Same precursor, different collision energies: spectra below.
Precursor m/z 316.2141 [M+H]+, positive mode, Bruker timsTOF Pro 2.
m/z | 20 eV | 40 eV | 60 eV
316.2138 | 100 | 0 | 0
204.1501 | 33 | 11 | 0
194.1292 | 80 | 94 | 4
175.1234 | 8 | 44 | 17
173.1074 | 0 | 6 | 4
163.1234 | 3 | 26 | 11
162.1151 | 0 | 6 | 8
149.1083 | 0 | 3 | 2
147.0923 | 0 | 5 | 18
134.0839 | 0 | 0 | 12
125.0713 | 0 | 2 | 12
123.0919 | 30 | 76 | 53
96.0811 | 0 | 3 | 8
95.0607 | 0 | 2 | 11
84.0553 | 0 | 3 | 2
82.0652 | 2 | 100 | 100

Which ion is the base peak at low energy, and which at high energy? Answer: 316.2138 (C17H26N5O+) and 82.0652 (C5H8N+), respectively.
Product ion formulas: 204.1501 C12H18N3+; 194.1292 C10H16N3O+; 175.1234 C11H15N2+; 163.1234 C10H15N2+; 147.0923 C9H11N2+; 134.0839 C8H10N2+; 125.0713 C6H9N2O+; 123.0919 C7H11N2+
Suggest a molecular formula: C17H25N5O
Structure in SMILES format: C1CCc2[nH]c(C3CCCN3Cc3noc(CCC)n3)nc2C1
Proposed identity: 2-{1-[(5-propyl-1,2,4-oxadiazol-3-yl)methyl]pyrrolidin-2-yl}-4,5,6,7-tetrahydro-1H-1,3-benzodiazole
